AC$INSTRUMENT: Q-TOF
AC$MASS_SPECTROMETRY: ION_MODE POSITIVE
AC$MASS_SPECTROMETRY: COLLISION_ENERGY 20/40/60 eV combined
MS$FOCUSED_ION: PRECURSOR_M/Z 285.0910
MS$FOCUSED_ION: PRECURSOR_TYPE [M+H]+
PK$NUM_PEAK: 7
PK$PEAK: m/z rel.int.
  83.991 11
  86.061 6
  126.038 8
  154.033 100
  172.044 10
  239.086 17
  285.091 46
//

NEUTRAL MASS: 284.0831
FORMULA: C12H16N2O4S
PRECURSOR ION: C12H17N2O4S+
FRAGMENTS: 239.086 C11H15N2O2S+; 154.033 C7H8NOS+; 126.038 C6H8NS+; 86.061 C4H8NO+; 83.991 C3H2NS+
SMILES: CC(C)c1nc(C(=O)N2CCOC(C(=O)O)C2)cs1
